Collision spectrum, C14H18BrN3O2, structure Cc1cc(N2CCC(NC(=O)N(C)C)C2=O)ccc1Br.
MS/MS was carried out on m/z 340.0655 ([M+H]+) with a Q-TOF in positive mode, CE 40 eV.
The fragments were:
{"mass": [72.045, 130.066, 131.074, 133.053, 144.081, 145.089, 168.964, 172.075, 173.084, 195.976, 197.992, 209.955, 216.090, 223.972, 224.007, 252.002, 267.014, 295.008],
 "i": [14, 10, 5, 6, 26, 11, 4, 2, 51, 22, 36, 9, 10, 8, 17, 100, 16, 26],
 "ion": ["C3H6NO+", "C9H8N+", "C9H9N+", "C8H7NO+", "C10H10N+", "C10H11N+", "C7H6Br+", "C11H10NO+", "C11H11NO+", "C8H7BrN+", "C8H9BrN+", "C8H5BrNO+", "C12H12N2O2+", "C9H7BrNO+", "C10H11BrN+", "C11H11BrNO+", "C11H12BrN2O+", "C12H12BrN2O2+"]}
Collision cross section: 174.6
